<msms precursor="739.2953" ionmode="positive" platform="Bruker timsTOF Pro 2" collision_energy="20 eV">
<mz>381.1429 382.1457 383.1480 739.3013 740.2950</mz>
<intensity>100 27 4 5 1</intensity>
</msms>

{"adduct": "[2M+Na]+", "formula": "C19H22N2O5"}
